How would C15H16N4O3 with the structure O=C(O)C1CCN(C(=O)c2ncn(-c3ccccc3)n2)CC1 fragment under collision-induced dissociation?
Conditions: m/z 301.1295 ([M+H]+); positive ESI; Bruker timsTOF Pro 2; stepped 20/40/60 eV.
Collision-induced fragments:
up to 5%: m/z 90.0342 [C6H4N+],92.0502 [C6H6N+],144.0569 [C8H6N3+]
5 to 30%: m/z 77.0392 [C6H5+],117.0455,190.0623 [C9H8N3O2+],201.0778 [C10H9N4O+],255.1247 [C14H15N4O+],283.1199 [C15H15N4O2+]
over 30%: m/z 172.0515 [C9H6N3O+],301.1300 [C15H17N4O3+]
CCS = 170.3
